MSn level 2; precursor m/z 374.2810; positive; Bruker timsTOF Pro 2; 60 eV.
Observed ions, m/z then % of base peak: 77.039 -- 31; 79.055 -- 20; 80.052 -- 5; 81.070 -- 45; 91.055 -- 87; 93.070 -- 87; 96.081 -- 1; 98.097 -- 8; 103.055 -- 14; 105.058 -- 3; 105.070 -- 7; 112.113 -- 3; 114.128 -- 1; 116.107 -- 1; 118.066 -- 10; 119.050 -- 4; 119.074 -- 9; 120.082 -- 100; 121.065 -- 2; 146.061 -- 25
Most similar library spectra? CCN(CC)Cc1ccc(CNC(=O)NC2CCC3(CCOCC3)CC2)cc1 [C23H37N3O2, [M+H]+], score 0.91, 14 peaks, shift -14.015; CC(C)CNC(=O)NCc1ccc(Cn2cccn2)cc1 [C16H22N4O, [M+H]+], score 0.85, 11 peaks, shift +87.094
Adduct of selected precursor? [M+H]+
What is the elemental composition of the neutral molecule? C22H35N3O2
Precursor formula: C22H36N3O2+
Peaks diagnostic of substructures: 91.055 = benzyl/tropylium, 77.039 = phenyl
Which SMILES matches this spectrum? CC1CC(C)CN(Cc2ccc(CNC(=O)NCC3CCC(O)C3)cc2)C1
